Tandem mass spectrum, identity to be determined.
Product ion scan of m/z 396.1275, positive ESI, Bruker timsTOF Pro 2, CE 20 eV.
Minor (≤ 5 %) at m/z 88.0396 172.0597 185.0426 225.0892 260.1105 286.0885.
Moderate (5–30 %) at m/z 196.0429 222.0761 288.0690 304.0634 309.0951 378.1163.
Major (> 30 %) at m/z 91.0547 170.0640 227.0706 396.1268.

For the [M+H]+ case the neutral comes to 396.1275 - 1.0073 = 395.1202 Da.
Mass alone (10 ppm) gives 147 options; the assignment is C22H21NO4S, error +2.8 ppm, RDBE 13.
Interpreting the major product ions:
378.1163 C22H20NO3S+, loss of water (H2O)
304.0634 C15H14NO4S+, loss of toluene (C7H8)
288.0690 C15H14NO3S+, loss of C7H8O
260.1105 C15H18NOS+, loss of C7H4O3
227.0706 C14H11O3+, loss of C8H11NOS
222.0761 C11H12NO4+, loss of C11H10S
196.0429 C9H10NO2S+, loss of C13H12O2
170.0640 C8H12NOS+, loss of C14H10O3
91.0547 C7H7+, loss of C15H15NO4S; benzyl/tropylium
Formula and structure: C22H21NO4S; O=C(c1cc(OCc2ccccc2)ccc1O)N1CCOC(c2ccsc2)C1
